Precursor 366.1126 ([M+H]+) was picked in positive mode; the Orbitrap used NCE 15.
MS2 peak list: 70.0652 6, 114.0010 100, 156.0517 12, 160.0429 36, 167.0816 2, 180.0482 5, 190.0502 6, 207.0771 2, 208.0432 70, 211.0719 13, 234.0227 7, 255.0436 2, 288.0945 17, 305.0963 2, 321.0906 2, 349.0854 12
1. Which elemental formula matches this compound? C16H19N3O5S
2. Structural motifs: carboxylic acid, amide, lactam, phenol, primary amine, thioether, benzene ring
3. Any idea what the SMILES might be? CC1(C)SC2C(NC(=O)C(N)c3ccc(O)cc3)C(=O)N2C1C(=O)O
4. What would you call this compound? amoxicillin
